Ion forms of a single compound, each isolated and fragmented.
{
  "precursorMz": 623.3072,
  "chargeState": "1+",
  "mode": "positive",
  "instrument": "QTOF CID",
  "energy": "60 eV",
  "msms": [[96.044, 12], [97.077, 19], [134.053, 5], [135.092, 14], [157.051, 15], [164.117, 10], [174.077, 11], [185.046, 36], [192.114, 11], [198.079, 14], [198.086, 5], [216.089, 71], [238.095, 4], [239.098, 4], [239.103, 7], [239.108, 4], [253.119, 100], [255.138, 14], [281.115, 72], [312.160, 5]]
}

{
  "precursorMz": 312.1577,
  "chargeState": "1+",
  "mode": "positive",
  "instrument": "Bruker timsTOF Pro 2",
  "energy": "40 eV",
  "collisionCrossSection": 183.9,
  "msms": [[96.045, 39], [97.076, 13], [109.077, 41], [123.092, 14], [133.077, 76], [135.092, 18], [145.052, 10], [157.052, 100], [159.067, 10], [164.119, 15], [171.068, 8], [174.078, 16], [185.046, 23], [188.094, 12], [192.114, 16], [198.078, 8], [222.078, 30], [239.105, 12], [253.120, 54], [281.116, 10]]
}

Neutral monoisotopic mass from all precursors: 311.1500 from 623.3072 as [2M+H]+, 311.1504 from 312.1577 as [M+H]+.
Question: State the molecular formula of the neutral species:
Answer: C15H17N7O
Question: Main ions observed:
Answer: from the [2M+H]+ precursor, 281.115 C14H13N6O+; 253.119 C13H13N6+; 216.089 C10H10N5O+; 185.046 C9H5N4O+; 97.077 C5H9N2+
Question: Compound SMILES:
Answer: Cc1c(C2C(Nc3cnc(C#N)cn3)CC(=O)N2C)cnn1C
